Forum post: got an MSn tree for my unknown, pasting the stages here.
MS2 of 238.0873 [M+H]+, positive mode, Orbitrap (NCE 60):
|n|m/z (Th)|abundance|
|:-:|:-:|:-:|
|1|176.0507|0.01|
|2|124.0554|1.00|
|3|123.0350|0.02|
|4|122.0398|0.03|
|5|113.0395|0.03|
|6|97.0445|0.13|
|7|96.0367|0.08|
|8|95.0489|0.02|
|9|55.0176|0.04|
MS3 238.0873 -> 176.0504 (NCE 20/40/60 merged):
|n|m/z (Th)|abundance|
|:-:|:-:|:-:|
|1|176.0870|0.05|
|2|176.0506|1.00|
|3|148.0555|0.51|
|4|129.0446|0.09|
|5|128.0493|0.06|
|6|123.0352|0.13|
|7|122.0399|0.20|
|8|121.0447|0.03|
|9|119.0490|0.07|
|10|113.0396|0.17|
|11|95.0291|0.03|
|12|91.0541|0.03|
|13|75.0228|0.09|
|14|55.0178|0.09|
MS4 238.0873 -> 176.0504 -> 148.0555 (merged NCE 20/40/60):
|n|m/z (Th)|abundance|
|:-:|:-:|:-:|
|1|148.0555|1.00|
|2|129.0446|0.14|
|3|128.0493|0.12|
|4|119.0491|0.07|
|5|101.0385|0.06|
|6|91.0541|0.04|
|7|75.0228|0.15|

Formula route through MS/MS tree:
C12H13FNO3+ -(C2H6O2)-> C10H7FNO+ -(CO)-> C9H7FN+
1. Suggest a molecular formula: C12H12FNO3
2. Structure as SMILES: O=C(O)C1CCC(=O)N(c2cccc(F)c2)C1
